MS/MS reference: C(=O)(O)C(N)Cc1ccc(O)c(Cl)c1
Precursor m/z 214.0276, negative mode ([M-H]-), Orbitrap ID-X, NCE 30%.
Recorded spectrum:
mz,norm. int.
214.027,16
197.001,60
153.011,55
140.003,18
134.061,18
126.995,14
117.034,100
72.009,49
61.988,11
